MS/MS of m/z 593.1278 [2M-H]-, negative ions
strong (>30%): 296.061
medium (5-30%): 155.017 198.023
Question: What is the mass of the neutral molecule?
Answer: 297.0671
Question: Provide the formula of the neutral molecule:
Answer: C13H15NO5S
Question: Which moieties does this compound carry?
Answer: carboxylic acid, amide, sulfone, benzene ring
Question: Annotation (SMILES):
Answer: CS(=O)(=O)c1ccc(C(=O)NCC2(C(=O)O)CC2)cc1
Question: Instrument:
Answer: Bruker timsTOF Pro 2
Question: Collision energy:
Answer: 20/40/60 eV combined
Question: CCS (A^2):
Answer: 224.8
